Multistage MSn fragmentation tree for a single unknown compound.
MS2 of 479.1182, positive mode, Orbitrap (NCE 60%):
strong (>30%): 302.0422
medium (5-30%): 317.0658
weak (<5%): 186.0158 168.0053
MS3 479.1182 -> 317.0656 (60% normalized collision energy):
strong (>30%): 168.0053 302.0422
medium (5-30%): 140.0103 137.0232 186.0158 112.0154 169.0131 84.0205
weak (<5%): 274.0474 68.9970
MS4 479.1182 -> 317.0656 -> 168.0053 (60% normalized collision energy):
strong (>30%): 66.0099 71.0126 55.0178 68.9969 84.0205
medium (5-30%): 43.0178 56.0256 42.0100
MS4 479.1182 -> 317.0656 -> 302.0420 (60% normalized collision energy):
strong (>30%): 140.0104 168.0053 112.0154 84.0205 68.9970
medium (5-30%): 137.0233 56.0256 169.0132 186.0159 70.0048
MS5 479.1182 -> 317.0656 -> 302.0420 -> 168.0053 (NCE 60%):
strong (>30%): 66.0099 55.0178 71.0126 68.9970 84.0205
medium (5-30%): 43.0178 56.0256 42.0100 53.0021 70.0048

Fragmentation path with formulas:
C22H23O12+ -(C6H10O5)-> C16H13O7+ -(CH3)-> C15H10O7+
Fragmented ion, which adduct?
[M+H]+
Molecular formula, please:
C22H22O12
Can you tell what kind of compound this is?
Phenylpropanoids and polyketides / Flavonoids
To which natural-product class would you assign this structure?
Shikimates and Phenylpropanoids / Flavonoids / Flavones
Name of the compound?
Nepitrin
Structure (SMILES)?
COc1c(OC2OC(CO)C(O)C(O)C2O)cc2oc(-c3ccc(O)c(O)c3)cc(=O)c2c1O
Occurrence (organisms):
Salvia rosmarinus, Pentanema britannicum, Salvia officinalis and 5 more
